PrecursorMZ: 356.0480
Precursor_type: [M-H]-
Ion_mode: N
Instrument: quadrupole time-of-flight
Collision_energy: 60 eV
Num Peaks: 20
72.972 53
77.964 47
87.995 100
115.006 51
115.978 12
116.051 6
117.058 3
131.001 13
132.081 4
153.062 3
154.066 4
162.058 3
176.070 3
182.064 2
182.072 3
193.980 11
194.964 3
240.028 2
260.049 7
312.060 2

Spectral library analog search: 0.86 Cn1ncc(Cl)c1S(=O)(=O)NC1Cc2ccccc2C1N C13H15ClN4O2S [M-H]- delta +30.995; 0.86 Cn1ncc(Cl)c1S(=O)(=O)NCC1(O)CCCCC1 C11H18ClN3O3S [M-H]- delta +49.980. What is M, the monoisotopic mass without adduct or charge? 357.0550. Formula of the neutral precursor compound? C14H16ClN3O4S. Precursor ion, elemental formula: C14H15ClN3O4S-. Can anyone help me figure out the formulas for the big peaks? 193.980 C4H5ClN3O2S-; 132.081 C9H10N-; 116.051 C8H6N-; 115.006 C4H4ClN2-; 77.964 NO2S-. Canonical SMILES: CC(C)c1cccc(C(=O)O)c1NS(=O)(=O)c1c(Cl)cnn1C. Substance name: 2-(4-chloro-1-methyl-1H-pyrazole-5-sulfonamido)-3-(propan-2-yl)benzoic acid.
